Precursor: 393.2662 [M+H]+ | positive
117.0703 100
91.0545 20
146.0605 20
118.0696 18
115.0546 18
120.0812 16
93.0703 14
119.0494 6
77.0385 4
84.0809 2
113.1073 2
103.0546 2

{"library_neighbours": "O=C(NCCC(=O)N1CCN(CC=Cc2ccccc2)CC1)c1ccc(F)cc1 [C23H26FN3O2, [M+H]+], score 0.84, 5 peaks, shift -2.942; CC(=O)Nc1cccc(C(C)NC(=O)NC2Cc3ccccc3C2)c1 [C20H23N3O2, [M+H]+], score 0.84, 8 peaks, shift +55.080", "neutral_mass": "392.2576", "formula": "C24H32N4O", "smiles": "CCN1CCN(Cc2ccc(CNC(=O)NC3CCc4ccccc43)cc2)CC1", "instrument": "Bruker timsTOF Pro 2", "collision_energy": "60 eV", "ccs": "192.3"}
